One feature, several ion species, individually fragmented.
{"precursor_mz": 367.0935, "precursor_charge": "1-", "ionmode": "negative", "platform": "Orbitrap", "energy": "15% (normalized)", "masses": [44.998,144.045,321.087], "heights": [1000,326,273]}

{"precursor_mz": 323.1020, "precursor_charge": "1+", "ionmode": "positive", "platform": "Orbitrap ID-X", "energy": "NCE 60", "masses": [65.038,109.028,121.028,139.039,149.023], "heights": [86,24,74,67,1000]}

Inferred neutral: 322.0953 from 367.0935 as [M+HCOO]-, 322.0947 from 323.1020 as [M+H]+
FORMULA: C18H14N2O4
FRAGMENTS: from the [M+H]+ precursor, 149.023 C8H5O3+; 121.028 C7H5O2+; 65.038 C5H5+
SMILES: o1nc(CNC(=O)c2ccc3c(c2)OCO3)cc1-c1ccccc1
